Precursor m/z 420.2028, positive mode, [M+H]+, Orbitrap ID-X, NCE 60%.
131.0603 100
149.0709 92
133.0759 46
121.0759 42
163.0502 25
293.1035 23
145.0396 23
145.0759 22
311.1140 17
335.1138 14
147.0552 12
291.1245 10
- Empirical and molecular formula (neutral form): C23H25N5O3
- Structure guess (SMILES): c1cccc2c1c(C(=O)N1CCCCC1)nn2CC(=O)Nc1ccc(NC(C)=O)cc1
- Proposed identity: N-(4-ACETAMIDOPHENYL)-2-[3-(PIPERIDINE-1-CARBONYL)-1H-INDAZOL-1-YL]ACETAMIDE
